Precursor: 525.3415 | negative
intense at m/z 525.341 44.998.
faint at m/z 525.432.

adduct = [M+HCOO]-
formula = C28H48O6
precursor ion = C29H49O8-
np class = Terpenoids; Steroids; Ergostane steroids
smiles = OC1CC2(C)C(CC1O)C(=O)OCC1C2CCC2(C)C(C(C)C(O)C(O)C(C)C(C)C)CCC12
instrument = Orbitrap ID-X
collision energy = NCE 20%
